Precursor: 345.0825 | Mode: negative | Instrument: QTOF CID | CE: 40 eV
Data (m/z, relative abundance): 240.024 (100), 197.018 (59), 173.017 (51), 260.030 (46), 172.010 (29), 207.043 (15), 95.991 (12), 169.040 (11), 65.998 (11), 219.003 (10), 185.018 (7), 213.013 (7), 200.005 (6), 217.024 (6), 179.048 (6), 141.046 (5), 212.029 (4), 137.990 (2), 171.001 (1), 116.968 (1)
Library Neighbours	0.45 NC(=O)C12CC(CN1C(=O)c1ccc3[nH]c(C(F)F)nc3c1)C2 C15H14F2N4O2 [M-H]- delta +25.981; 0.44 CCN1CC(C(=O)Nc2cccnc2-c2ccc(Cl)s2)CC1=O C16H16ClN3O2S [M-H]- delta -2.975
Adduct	[M-H]-
Candidate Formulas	C16H15FN4O2S (-0.6 ppm), C19H20ClO2P (+2.4 ppm), C12H21ClF2N2O3S (-9.2 ppm); 100 CHNOPSFCl formulas within 10 ppm
Formula	C16H15FN4O2S
Fragments	260.030 C12H7FN3OS-, 240.024 C12H6N3OS-, 213.013 C11H5N2OS-, 212.029 C11H6N3S-
Groups	amide; benzene ring; pyrimidine; aryl fluoride
Smiles	CCCNC(=O)Cc1nc2c(-c3ccccc3F)nsc2c(=O)[nH]1
